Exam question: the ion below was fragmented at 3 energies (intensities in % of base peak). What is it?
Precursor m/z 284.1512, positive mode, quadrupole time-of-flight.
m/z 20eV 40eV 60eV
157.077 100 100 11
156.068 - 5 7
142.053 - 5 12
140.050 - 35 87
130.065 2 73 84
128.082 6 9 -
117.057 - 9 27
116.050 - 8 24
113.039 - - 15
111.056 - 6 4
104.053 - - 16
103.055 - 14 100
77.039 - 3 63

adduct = [M+H]+
formula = C15H17N5O
smiles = CC(C)c1nnc(NCc2c[nH]nc2-c2ccccc2)o1
